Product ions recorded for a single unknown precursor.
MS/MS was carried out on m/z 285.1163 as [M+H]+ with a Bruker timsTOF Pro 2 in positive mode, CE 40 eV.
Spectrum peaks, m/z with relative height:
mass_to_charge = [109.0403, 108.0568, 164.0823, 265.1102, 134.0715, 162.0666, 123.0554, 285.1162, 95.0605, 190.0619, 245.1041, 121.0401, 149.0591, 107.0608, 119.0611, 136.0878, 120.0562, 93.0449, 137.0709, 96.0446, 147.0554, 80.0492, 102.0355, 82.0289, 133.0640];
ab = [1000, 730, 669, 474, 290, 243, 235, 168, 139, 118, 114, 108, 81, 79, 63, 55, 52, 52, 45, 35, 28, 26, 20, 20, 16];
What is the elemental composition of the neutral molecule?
C12H14F2N4O2
SMILES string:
c1(C)nc(-c2cnn(C)c2)oc1C(=O)NCC(C)(F)F
What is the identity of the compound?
N-(2,2-difluoropropyl)-4-methyl-2-(1-methyl-1H-pyrazol-4-yl)-1,3-oxazole-5-carboxamide
